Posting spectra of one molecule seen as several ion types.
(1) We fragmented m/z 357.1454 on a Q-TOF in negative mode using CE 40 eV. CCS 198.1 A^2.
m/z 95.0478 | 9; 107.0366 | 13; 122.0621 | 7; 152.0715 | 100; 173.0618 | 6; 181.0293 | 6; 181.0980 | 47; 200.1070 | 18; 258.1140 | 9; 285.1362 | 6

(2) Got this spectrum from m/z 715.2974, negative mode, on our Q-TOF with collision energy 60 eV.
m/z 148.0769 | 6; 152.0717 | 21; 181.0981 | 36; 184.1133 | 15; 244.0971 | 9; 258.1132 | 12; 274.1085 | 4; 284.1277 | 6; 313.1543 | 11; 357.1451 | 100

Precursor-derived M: 358.1527 from 357.1454 as [M-H]-, 358.1523 from 715.2974 as [2M-H]-.
Candidate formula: C19H22N2O5
Which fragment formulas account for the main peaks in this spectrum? from the [2M-H]- precursor, 357.1451 C19H21N2O5-, 258.1132 C15H16NO3-, 184.1133 C13H14N-, 181.0981 C9H13N2O2-, 152.0717 C8H10NO2-
Structure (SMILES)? c1cc(CCC(=O)NC2(c3cc(C)no3)CCOCC2)ccc1C(=O)O
Proposed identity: 4-(2-{[4-(3-methyl-1,2-oxazol-5-yl)oxan-4-yl]carbamoyl}ethyl)benzoic acid
